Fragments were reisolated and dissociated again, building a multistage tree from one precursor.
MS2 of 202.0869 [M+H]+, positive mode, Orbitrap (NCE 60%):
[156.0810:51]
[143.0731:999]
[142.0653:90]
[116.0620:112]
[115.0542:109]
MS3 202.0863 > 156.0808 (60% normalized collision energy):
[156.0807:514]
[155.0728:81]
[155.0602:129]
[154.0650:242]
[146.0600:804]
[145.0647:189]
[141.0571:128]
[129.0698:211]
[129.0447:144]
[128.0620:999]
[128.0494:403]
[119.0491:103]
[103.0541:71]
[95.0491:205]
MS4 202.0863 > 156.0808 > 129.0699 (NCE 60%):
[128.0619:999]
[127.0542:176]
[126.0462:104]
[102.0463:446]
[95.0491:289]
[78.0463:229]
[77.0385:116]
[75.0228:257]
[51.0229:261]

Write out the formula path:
C12H12NO2+ -(CH2O2)-> C11H10N+ -(CHN)-> C10H9+
Formula	C12H11NO2
Smiles	n1cc(CCC(=O)O)c2ccccc2c1
